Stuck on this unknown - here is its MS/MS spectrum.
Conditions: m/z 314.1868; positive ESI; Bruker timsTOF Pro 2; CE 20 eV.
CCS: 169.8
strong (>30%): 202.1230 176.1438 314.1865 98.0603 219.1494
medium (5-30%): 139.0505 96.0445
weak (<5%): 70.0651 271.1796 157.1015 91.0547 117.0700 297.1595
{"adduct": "[M+H]+", "formula": "C18H23N3O2", "smiles": "Cc1ocnc1CNC(=O)N1CCCC1CCc1ccccc1"}
